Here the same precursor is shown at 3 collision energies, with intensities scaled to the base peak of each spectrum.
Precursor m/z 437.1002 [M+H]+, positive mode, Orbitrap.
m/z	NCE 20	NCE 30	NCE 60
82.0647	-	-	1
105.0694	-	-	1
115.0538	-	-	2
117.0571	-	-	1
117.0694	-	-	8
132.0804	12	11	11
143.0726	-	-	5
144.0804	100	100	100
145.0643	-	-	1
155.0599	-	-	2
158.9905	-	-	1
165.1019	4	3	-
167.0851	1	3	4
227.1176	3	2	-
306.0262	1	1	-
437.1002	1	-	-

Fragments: 144.0804 C10H10N+, 132.0804 C9H10N+
Formula: C20H21FN2O4S2
Smiles: O=S1(=O)CC(NCCc2c[nH]c3ccccc23)C(S(=O)(=O)c2ccc(F)cc2)C1
